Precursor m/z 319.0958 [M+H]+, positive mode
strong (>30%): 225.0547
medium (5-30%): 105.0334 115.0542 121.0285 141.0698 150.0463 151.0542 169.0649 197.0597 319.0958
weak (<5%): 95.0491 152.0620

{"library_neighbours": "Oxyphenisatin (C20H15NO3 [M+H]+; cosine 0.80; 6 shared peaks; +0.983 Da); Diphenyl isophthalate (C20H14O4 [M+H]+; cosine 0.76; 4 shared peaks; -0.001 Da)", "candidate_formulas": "C7H17Cl2FN8O (-0.4 ppm), C20H14O4 (-2.2 ppm), C9H19FN2O7S (-3.7 ppm), C13H19FN2O2S2 (+4.2 ppm), C13H20ClN2O3P (-4.7 ppm); 34 CHNOPSFCl formulas within 5 ppm", "formula": "C20H14O4", "diagnostic_ions": "105.0334 = benzoyl", "rdbe": "14", "name": "phenolphthalein", "smiles": "O=C1OC(c2ccc(O)cc2)(c2ccc(O)cc2)c2ccccc21", "instrument": "Orbitrap ID-X, MSn scans merged into one pseudo-MS2", "collision_energy": "stepped or merged NCE 20/30/40/60"}
